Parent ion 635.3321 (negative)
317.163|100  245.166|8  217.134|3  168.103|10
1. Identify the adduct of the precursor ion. [2M-H]-
2. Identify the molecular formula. C16H22N4O3
3. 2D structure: O=C(O)C1CC2CCCCC2N1C(=O)Cn1cc(C2CC2)nn1
4. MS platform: Bruker timsTOF Pro 2
5. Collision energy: 20/40/60 eV combined
6. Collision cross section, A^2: 254.7
